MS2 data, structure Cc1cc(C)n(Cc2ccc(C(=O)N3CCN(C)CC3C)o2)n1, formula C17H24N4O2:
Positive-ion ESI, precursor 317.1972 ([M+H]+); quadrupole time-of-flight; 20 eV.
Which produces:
- [81.033]=4.9 = C5H5O+
- [111.092]=92.2 = C6H11N2+
- [139.087]=9.3 = C7H11N2O+
- [193.135]=3.2 = C11H17N2O+
- [221.129]=100.0 = C12H17N2O2+
- [317.198]=10.6 = C17H25N4O2+
